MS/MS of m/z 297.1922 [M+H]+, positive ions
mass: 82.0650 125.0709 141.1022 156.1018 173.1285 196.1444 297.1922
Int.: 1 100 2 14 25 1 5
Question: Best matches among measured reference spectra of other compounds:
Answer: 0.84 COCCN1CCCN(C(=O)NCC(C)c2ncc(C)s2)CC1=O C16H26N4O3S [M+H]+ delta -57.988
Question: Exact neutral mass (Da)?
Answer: 296.1848
Question: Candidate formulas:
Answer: C14H24N4O3 (+0.3 ppm), C12H26F2N4S (+1.0 ppm), C13H28O7 (+4.8 ppm); 6 CHNOPSFCl formulas within 5 ppm
Question: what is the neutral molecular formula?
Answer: C14H24N4O3
Question: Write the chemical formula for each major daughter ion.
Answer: 173.1285 C8H17N2O2+; 156.1018 C8H14NO2+; 125.0709 C6H9N2O+
Question: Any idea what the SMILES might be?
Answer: CON1CCC(CC(=O)NC(C)c2nn(C)cc2O)CC1
Question: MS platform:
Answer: Orbitrap ID-X
Question: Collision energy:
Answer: NCE 20%
